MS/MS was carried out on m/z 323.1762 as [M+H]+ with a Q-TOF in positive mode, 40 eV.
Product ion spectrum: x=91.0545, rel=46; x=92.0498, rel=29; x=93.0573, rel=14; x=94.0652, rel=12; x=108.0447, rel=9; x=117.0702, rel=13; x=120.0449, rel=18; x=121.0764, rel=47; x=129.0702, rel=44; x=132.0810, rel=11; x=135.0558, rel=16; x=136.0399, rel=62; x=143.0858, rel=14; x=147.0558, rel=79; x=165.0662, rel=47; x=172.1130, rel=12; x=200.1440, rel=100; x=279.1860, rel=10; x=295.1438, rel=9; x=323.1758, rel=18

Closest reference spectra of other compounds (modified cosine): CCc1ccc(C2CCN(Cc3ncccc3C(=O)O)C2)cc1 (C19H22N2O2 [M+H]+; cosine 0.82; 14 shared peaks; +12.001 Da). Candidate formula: C20H22N2O2. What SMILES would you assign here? C1CCC12CN(Cc1ncccc1C(=O)O)CC2c1ccccc1.
